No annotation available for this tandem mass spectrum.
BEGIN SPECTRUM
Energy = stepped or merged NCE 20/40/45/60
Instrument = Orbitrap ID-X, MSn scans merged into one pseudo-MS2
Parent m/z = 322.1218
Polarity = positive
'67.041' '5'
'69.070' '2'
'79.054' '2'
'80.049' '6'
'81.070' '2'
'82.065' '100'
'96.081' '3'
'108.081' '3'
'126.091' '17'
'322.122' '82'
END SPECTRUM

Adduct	[M+H]+
Precursor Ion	C15H20N3O3S+
Fragments	96.081 C6H10N+; 82.065 C5H8N+; 67.041 C4H5N+
Formula	C15H19N3O3S
Groups	sulfone, secondary amine, benzene ring, pyrrolidine
Smiles	CS(=O)(=O)c1ccc(-c2noc(CCC3CCNC3)n2)cc1
